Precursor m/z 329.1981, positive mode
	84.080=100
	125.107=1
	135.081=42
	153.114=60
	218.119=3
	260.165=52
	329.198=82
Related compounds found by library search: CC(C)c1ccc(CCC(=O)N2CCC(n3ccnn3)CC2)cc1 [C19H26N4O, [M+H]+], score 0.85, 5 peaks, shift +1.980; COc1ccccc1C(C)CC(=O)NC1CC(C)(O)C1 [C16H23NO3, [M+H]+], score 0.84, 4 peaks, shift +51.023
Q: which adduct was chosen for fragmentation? [M+H]+
Provide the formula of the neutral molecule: C18H24N4O2
Ion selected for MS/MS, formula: C18H25N4O2+
Annotate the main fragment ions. 260.165 C16H22NO2+; 153.114 C7H13N4+; 135.081 C9H11O+; 84.080 C5H10N+
Propose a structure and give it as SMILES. COc1ccc(C(C)CC(=O)N2CCC(n3ccnn3)CC2)cc1
Which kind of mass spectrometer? Bruker timsTOF Pro 2
Which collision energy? 20 eV
CCS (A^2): 174.3
